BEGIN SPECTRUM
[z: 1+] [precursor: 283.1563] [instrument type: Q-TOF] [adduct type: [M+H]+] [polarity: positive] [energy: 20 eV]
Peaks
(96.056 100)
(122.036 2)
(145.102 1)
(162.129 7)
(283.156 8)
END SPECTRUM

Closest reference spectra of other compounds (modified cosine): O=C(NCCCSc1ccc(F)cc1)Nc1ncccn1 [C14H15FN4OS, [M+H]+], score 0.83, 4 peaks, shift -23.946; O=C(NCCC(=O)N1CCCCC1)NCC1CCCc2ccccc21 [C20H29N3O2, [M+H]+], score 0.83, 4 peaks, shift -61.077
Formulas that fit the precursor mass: C13H19FN4O2 (-0.6 ppm), C16H18N4O (+3.4 ppm), C12H24ClFN2O2 (-7.1 ppm), C13H22N4OS (-8.5 ppm), C13H24F2O2S (+8.9 ppm); 20 CHNOPSFCl formulas within 10 ppm
Identify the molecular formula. C16H18N4O
Functional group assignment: urea; benzene ring
Give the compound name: 3-(2,2-dimethyl-1-phenylcyclopropyl)-1-(pyridazin-4-yl)urea
2D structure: CC1(C)CC1(NC(=O)Nc1ccnnc1)c1ccccc1
